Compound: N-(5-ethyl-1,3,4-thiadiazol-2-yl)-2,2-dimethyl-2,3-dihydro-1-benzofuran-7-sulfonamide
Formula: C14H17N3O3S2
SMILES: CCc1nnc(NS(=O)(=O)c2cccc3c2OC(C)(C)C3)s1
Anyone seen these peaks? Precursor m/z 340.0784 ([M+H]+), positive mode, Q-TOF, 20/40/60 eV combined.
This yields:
340.0799 [100] C14H18N3O3S2+ | 211.0432 [71] C10H11O3S+ | 130.0444 [50] C4H8N3S+ | 91.0552 [29] C7H7+ | 119.0866 [26] C9H11+ | 147.0814 [15] C10H11O+ | 193.0328 [11] C10H9O2S+ | 146.0732 [9] | 117.0708 [9] C9H9+ | 132.0577 [9] | 145.0654 [6] C10H9O+ | 107.0501 [5] C7H7O+ | 163.0765 [5] | 103.0551 [4] C8H7+ | 104.0626 [4] C8H8+ | 77.0401 [4] C6H5+
Ion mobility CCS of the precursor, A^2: 172.8
